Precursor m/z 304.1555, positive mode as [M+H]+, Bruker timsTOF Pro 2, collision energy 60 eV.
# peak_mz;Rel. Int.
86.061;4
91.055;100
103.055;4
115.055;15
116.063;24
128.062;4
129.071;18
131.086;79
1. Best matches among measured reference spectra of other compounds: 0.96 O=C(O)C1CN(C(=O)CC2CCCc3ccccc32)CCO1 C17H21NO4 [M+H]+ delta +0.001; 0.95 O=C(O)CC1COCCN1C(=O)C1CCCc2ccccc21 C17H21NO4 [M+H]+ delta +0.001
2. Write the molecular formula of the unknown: C17H21NO4
3. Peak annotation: 131.086 C10H11+, 129.071 C10H9+, 116.063 C9H8+, 115.055 C9H7+, 91.055 C7H7+
4. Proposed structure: O=C(O)CC1CN(C(=O)C2CCCc3ccccc32)CCO1
